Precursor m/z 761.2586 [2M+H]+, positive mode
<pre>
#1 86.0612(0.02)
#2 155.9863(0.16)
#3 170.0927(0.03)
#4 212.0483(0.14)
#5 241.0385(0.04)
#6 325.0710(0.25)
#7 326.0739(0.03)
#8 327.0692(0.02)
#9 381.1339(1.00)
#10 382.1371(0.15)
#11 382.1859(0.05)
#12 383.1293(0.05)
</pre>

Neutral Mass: 380.1251
Formula: C17H21ClN4O4
Rdbe: 9
Smiles: n1nc(C)oc1C1CC(O)CN1C(=O)c1cnc(OCC(C)C)c(Cl)c1
Instrument: Bruker timsTOF Pro 2
Collision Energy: 20/40/60 eV combined
Ccs: 265.9
